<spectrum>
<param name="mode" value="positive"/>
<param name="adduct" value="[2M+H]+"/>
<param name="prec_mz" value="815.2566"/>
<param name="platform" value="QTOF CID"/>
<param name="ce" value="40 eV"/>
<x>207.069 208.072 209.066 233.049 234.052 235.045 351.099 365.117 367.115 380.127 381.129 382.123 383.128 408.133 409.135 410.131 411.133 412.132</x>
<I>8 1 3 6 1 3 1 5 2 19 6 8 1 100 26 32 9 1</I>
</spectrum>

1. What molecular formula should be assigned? C20H18ClN7O
2. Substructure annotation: amide, benzene ring, pyrazole, aryl chloride
3. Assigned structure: CCc1c(C(=O)Nc2cccc(-c3nnnn3C)c2)cnn1-c1cccc(Cl)c1
